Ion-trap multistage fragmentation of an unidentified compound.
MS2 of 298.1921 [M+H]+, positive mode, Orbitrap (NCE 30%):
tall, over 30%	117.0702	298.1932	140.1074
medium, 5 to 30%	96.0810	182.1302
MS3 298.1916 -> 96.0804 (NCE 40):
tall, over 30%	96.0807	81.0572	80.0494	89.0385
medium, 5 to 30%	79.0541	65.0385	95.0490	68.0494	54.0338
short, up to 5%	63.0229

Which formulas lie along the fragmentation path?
C18H24N3O+ -(C12H14N2O)-> C6H10N+
Formula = C18H23N3O
Smiles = c1ccc2c(c1)CCC2c1noc(CCC2CCCNC2)n1
